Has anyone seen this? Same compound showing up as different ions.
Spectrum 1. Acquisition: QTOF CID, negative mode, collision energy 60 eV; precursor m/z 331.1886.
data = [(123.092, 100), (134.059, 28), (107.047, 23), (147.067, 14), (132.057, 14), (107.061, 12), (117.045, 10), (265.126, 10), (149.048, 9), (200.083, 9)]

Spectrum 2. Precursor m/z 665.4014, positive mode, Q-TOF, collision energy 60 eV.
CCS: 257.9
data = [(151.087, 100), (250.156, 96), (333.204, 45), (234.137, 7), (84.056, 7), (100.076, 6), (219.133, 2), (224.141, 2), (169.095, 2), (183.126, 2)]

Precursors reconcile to 332.1959 from 331.1886 as [M-H]-; 332.1971 from 665.4014 as [2M+H]+.
Question: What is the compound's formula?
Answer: C16H24N6O2
Question: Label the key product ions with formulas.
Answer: from the [2M+H]+ precursor, 333.204 C16H25N6O2+, 250.156 C13H20N3O2+, 151.087 C8H11N2O+, 100.076 C5H10NO+, 84.056 C3H6N3+
Question: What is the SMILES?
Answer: COC1CC(c2nncn2C)N(C(=O)c2cc(C(C)(C)C)n[nH]2)C1
